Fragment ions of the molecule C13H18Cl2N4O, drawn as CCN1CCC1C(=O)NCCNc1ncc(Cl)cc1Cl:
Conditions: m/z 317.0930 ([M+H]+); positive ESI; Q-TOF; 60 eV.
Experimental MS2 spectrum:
m/z	relative abundance
84.0811	1.00
188.9988	0.14
145.9562	0.12
216.0097	0.09
153.0221	0.08
154.0295	0.05
111.9947	0.04
186.9832	0.04
109.9805	0.04
161.9880	0.03
128.0135	0.03
